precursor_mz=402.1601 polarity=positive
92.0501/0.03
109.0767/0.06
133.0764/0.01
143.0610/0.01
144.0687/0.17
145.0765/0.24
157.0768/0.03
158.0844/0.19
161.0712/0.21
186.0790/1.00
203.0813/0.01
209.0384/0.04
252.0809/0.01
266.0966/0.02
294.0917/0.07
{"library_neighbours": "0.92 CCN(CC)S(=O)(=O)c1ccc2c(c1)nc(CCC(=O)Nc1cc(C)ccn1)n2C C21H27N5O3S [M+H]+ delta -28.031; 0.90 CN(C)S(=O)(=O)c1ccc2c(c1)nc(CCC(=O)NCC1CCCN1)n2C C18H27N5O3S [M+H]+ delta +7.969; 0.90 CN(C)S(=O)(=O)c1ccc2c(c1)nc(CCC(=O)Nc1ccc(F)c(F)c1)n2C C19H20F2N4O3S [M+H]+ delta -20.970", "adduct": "[M+H]+", "candidate_formulas": "C19H23N5O3S (+1.7 ppm), C11H27N7O5S2 (+3.3 ppm), C12H28N5O6PS (+7.6 ppm), C14H28ClN3O8 (-9.1 ppm); 119 CHNOPSFCl formulas within 10 ppm", "formula": "C19H23N5O3S", "fragments": "161.0712 C9H9N2O+, 158.0844 C10H10N2+, 145.0765 C9H9N2+", "smiles": "Cc1ccnc(NC(=O)CCc2nc3cc(S(=O)(=O)N(C)C)ccc3n2C)c1", "instrument": "Bruker timsTOF Pro 2", "collision_energy": "60 eV", "ccs": "196.2"}
